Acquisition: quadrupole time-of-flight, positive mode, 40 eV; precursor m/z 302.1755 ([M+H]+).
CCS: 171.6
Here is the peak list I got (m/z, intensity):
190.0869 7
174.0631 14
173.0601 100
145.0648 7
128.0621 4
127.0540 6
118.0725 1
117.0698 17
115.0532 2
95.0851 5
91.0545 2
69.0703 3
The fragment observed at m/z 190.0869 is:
C11H12NO2+
Formula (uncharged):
C18H23NO3
Assigned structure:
CCc1c(C(=O)NC2CCOC(C)(C)C2)oc2ccccc12
